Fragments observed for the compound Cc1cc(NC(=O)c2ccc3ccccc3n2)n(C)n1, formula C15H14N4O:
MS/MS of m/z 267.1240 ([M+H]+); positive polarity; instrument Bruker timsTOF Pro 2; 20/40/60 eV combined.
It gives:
peak_mz,rel. int.,assignment
267.125,1.000,C15H15N4O+
130.065,0.984,C9H8N+
138.067,0.798,C6H8N3O+
128.050,0.753,C9H6N+
156.045,0.095,C10H6NO+
77.038,0.095,C6H5+
103.054,0.082,
110.072,0.080,C5H8N3+
101.039,0.077,
69.044,0.049,
249.114,0.048,C15H13N4+
123.043,0.024,C5H5N3O+
CCS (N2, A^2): 163.3
